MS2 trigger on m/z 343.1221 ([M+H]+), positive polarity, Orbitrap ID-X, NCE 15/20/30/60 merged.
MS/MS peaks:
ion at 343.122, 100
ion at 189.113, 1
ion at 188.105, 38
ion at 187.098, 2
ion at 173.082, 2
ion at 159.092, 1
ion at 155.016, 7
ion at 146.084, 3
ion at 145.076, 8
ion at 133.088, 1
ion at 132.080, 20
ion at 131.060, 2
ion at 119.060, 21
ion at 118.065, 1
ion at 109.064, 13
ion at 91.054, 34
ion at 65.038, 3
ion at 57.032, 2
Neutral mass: 342.1150
Which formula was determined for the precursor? C17H19N4O2S+
Fragment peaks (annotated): 188.105 C10H12N4+, 155.016 C7H7O2S+, 91.054 C7H7+
Propose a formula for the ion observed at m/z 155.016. C7H7O2S+
Going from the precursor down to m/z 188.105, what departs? C7H7O2S
MolecularFormula: C17H18N4O2S
double_bond_equivalents: 11
Does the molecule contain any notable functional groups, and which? aniline nitrogen, benzene ring
Compound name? 3-(3,4-DIMETHYLPHENYL)-1-(4-METHYLBENZENESULFONYL)-1H-1,2,4-TRIAZOL-5-AMINE
Candidate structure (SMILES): Cc1ccc(S(=O)(=O)n2nc(-c3ccc(C)c(C)c3)nc2N)cc1
